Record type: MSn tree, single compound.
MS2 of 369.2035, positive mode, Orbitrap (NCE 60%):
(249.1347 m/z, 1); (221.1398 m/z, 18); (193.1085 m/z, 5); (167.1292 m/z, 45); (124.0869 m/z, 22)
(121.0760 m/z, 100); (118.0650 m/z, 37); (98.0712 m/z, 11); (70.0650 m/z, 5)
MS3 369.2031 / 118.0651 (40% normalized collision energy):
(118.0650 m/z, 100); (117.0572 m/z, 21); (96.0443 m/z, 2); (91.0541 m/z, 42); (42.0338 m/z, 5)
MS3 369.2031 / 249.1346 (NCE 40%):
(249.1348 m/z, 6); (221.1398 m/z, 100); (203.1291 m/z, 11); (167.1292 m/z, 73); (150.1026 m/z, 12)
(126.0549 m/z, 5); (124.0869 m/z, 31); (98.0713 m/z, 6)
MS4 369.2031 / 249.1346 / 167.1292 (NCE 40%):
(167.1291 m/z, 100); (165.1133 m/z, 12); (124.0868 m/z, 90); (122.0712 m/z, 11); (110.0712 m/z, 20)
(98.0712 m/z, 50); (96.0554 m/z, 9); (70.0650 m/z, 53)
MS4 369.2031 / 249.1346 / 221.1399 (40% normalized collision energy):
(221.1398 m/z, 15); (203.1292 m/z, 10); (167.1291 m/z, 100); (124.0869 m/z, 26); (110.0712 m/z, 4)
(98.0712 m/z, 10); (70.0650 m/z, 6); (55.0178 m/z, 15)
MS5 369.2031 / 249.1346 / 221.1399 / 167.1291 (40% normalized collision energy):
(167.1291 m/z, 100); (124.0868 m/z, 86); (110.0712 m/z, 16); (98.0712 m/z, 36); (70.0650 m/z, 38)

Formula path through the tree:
C19H25N6O2+, minus C11H17N5O2 gives C8H8N+
C19H25N6O2+, minus C7H8N2 gives C12H17N4O2+, minus C4H2O2 gives C8H15N4+
C19H25N6O2+, minus C7H8N2 gives C12H17N4O2+, minus CO gives C11H17N4O+, minus C3H2O gives C8H15N4+
- Which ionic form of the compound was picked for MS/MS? [M+H]+
- Candidate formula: C19H24N6O2
- SMILES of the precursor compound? CN1C(=O)CC(C(=O)N2CCN(c3nccn3C)CC2)C1c1cccnc1
